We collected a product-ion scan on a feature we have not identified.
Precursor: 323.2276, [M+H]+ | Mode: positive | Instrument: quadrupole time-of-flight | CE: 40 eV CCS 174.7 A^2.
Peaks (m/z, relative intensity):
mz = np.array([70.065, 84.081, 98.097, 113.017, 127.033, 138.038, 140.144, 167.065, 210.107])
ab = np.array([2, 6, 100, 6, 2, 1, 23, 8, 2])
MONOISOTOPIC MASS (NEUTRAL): 322.2191. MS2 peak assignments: 167.065 C8H11N2S+, 140.144 C9H18N+, 113.017 C4H5N2S+, 98.097 C6H12N+, 84.081 C5H10N+. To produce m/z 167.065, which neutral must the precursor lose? C9H20N2. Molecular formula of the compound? C17H30N4S. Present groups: secondary amine, tertiary amine, aniline nitrogen, piperidine, thiazole. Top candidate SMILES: CC(CC1CCCCN1C)NC1CCN(c2nccs2)CC1.
